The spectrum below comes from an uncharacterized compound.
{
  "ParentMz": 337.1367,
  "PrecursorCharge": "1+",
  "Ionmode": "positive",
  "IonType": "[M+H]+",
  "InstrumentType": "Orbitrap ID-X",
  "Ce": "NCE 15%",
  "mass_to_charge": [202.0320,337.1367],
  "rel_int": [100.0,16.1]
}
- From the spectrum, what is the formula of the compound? C20H20N2OS
- Output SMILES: Cc1cc(C)c(NC(=O)CSc2nccc3ccccc23)c(C)c1
